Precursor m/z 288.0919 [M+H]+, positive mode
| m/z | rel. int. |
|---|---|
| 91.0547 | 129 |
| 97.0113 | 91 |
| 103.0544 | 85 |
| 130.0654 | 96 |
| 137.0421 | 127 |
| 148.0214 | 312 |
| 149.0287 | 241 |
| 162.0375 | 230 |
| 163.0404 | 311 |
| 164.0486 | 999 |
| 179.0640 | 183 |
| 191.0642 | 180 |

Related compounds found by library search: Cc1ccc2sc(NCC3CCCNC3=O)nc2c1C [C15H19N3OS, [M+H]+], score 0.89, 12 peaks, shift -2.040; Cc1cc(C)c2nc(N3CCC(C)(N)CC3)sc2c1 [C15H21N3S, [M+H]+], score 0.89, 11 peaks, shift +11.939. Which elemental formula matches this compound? C13H13N5OS. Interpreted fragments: 191.0642 C10H11N2S+, 179.0640 C9H11N2S+, 162.0375 C9H8NS+, 149.0287 C8H7NS+, 148.0214 C8H6NS+. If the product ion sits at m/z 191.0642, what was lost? C3H3N3O. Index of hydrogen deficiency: 10. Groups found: amide, benzene ring, thiazole. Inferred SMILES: n1(CC(=O)Nc2nc3c(C)cc(C)cc3s2)cncn1. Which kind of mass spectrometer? Bruker timsTOF Pro 2. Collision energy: 60 eV. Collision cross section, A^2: 170.9.
